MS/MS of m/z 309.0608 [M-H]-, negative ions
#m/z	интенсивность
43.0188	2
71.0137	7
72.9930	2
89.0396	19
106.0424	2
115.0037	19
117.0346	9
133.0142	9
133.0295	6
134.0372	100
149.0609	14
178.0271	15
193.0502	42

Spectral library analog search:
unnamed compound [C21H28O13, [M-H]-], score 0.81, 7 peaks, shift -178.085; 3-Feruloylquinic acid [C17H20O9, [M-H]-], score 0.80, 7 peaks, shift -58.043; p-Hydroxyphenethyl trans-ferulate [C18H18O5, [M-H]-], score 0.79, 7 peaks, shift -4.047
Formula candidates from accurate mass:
C8H15FN6O2S2 (-0.4 ppm), C11H6N10O2 (+1.8 ppm), C14H14O8 (-2.6 ppm), C11H14F3N2O3P (-4.3 ppm); 31 CHNOPSFCl formulas within 5 ppm
State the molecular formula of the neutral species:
C14H14O8
Assigned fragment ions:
193.0502 C10H9O4-; 178.0271 C9H6O4-; 134.0372 C8H6O2-; 115.0037 C4H3O4-; 89.0396 C7H5-
Chemical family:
Cinnamic acids and derivatives / Hydroxycinnamic acids and derivatives
Biosynthetic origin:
Shikimates and Phenylpropanoids > Phenylpropanoids (C6-C3) > Cinnamic acids and derivatives
Connectivity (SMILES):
COc1cc(C=CC(=O)OC(CC(=O)O)C(=O)O)ccc1O
Compound:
feruloyl malate
Organism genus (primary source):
Vicia
Instrument:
Orbitrap ID-X, MSn scans merged into one pseudo-MS2
Energy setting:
stepped or merged NCE 15/20/40/60
